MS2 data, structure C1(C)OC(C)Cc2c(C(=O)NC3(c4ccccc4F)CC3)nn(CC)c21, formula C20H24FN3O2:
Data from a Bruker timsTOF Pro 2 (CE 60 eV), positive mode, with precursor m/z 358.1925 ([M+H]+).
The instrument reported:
67.0179 14
77.0387 9
115.0546 9
135.0558 100
163.0872 63
207.1135 10
